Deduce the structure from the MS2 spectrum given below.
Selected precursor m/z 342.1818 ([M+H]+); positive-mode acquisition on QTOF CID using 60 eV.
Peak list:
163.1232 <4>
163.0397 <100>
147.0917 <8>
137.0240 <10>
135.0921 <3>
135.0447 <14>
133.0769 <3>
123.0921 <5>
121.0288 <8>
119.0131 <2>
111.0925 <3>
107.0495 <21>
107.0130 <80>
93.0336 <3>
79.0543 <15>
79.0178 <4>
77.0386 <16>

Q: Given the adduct [M+H]+, what is the neutral mass? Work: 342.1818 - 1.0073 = 341.1745 Da.
40 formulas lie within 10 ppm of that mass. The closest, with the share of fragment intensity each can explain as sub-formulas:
C12H23N9OS -0.3 ppm, 100%
C16H24FN3O4 -1.6 ppm, 100%
C19H23N3O3 +1.7 ppm, 100%
C14H24ClN7O +4.2 ppm, 100%
C13H24N7O2P +4.7 ppm, 100%
Rather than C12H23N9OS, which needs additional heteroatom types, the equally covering C19H23N3O3 is selected (+1.7 ppm, RDBE 10).
What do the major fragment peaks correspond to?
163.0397 C9H7O3+, loss of C10H17N3
107.0495 C7H7O+, loss of C12H17N3O2
107.0130 C6H3O2+, loss of C13H21N3O
79.0543 C6H7+, loss of C13H17N3O3
77.0386 C6H5+, loss of C13H19N3O3; phenyl
Proposed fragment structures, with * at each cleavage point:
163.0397 *C(=O)c1cccc2c1OCCO2
Solution: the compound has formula C19H23N3O3 and SMILES Cc1nn(C)c(C)c1C1CCCN1C(=O)c1cccc2c1OCCO2.
